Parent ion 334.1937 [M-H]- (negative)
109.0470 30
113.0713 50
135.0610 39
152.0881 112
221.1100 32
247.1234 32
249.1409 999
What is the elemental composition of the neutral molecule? C18H26FN3O2
Substructure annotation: amide; urea; benzene ring; pyrrolidine; aryl fluoride
Which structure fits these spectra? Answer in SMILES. CC(C)NC(=O)N1CCCC1C(=O)NCCCc1cccc(F)c1
Instrument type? Bruker timsTOF Pro 2
Which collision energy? 20/40/60 eV combined
CCS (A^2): 185.3
